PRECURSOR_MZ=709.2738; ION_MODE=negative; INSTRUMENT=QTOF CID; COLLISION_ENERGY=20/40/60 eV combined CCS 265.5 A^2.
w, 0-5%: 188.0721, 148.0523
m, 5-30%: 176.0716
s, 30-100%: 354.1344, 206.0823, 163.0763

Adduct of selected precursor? [2M-H]-. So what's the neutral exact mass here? 355.1420. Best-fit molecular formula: C20H21NO5. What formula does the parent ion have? C40H41N2O10-. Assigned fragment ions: 354.1344 C20H20NO5-; 206.0823 C11H12NO3-; 163.0763 C10H11O2-. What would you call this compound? 3-[(7-methoxy-3,4-dihydro-2H-1-benzopyran-3-yl)formamido]-2-phenylpropanoic acid. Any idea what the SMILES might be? COc1ccc2c(c1)OCC(C(=O)NCC(C(=O)O)c1ccccc1)C2.
